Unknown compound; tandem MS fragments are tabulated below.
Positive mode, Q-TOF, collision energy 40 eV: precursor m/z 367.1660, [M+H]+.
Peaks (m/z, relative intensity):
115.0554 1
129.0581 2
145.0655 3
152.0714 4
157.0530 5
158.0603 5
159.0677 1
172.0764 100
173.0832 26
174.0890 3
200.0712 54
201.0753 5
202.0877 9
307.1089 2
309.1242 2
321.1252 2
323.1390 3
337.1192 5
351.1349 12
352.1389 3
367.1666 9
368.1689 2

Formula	C21H22N2O4
Smiles	c1cc(OC)cc2cc(C(=O)N(C)c3ccc(OC)c(OC)c3)c(C)nc12
